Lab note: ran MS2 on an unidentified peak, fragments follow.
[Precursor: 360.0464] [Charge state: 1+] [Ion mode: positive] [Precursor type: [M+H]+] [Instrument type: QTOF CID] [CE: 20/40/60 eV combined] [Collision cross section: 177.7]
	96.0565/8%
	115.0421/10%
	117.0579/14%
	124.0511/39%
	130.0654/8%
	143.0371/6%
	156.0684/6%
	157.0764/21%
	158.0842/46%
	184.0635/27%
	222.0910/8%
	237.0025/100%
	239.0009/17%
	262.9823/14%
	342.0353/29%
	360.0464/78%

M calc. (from [M+H]+): 360.0464 - 1.0073 = 359.0391 Da
The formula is C15H14BrN5O (+2.6 ppm, RDBE 11).
Sub-formulas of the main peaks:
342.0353 C15H13BrN5+, loss of water (H2O)
237.0025 C10H10BrN2+, loss of C5H5N3O
184.0635 C9H6N5+, loss of C6H9BrO
158.0842 C10H10N2+, loss of C5H5BrN3O
124.0511 C5H6N3O+, loss of C10H9BrN2
Which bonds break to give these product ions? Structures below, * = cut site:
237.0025 *c1cc(C)n(-c2ccc(Br)cc2)n1
158.0842 *c1ccc(-n2nc(*)cc2C)cc1
124.0511 *C(=O)Nc1ccn(C)n1
All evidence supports C15H14BrN5O with the connectivity Cc1cc(C(=O)Nc2ccn(C)n2)nn1-c1ccc(Br)cc1.
